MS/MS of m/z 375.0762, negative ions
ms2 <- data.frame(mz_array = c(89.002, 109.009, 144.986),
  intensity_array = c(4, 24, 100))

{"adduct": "[M+HCOO]-", "formula": "C14H16ClFN2O4", "fragments": "144.986 C6H3ClFO-; 109.009 C6H2FO-; 89.002 C6HO-", "smiles": "COC1CC(C(N)=O)N(C(=O)COc2ccc(F)c(Cl)c2)C1", "instrument": "Bruker timsTOF Pro 2", "collision_energy": "60 eV", "ccs": "183.5"}
